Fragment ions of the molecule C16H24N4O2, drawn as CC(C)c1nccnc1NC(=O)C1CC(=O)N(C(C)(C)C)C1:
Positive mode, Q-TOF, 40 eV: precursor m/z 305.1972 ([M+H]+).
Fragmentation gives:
mz 84.044 intensity 17 C4H6NO+ | mz 112.040 intensity 13 C5H6NO2+ | mz 121.077 intensity 38 C7H9N2+ | mz 138.103 intensity 94 C7H12N3+ | mz 174.103 intensity 18 C10H12N3+ |
mz 192.114 intensity 100 C10H14N3O+ | mz 203.129 intensity 10 C11H15N4+ | mz 204.114 intensity 18 C11H14N3O+ | mz 220.108 intensity 18 C11H14N3O2+ | mz 232.108 intensity 9 C12H14N3O2+ |
mz 249.134 intensity 11 C12H17N4O2+
CCS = 171.4
